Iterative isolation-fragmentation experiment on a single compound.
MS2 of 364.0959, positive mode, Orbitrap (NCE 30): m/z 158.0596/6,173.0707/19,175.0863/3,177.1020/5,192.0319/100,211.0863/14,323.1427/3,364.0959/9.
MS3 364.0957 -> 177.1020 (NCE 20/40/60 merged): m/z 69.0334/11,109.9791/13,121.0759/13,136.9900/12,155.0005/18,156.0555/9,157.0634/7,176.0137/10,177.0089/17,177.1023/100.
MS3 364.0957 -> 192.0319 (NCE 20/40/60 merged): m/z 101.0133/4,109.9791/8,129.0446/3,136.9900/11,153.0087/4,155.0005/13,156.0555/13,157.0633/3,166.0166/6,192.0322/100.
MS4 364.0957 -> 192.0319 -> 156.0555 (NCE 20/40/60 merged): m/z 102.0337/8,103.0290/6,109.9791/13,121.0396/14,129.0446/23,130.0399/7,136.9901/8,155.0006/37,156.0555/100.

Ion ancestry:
C19H15ClN5O+ -(C10H8N2O)-> C9H7ClN3+ -(ClH)-> C9H6N3+
ADDUCT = [M+H]+
FORMULA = C19H14ClN5O
SMILES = N#Cc1cnc(N2CC(n3nc(-c4ccccc4)ccc3=O)C2)c(Cl)c1
